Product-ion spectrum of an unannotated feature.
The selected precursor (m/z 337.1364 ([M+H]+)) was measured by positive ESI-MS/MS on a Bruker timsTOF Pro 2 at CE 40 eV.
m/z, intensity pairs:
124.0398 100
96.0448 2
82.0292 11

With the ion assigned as [M+H]+, the free molecule has mass 337.1364 - 1.0073 = 336.1291.
Note: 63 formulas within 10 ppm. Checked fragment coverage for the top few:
C12H16N8O4 -1.0 ppm, 100%
C17H18F2N2O3 +1.7 ppm, 100%
C11H20N4O8 +3.0 ppm, 100%
Product-ion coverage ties C17H18F2N2O3 with C12H16N8O4; formula assigned as C17H18F2N2O3 (+1.7 ppm, RDBE 9).
Formulas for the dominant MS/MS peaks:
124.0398 C6H6NO2+, loss of C11H13F2NO
82.0292 C4H4NO+, loss of C13H15F2NO2
Fragments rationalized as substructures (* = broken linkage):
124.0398 *C(=O)c1nc(C)oc1C
Note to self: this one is Cc1nc(C(=O)NC2CCCC2Oc2cc(F)cc(F)c2)c(C)o1, C17H18F2N2O3.
